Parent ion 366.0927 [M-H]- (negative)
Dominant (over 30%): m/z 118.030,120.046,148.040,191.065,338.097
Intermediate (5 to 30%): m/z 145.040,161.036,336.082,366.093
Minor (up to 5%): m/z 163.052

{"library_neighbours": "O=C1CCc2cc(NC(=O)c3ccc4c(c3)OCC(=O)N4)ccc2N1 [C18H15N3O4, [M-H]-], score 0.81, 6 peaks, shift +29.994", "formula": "C19H17N3O3S", "fragments": "338.097 C18H16N3O2S-, 191.065 C10H11N2S-, 120.046 C7H6NO-", "name": "N-[3-(1,3-benzothiazol-2-yl)propyl]-3-oxo-3,4-dihydro-2H-1,4-benzoxazine-6-carboxamide", "smiles": "O=C1COc2ccc(C(=O)NCCCc3nc4ccccc4s3)cc2N1", "instrument": "Bruker timsTOF Pro 2", "collision_energy": "40 eV", "ccs": "183.9"}
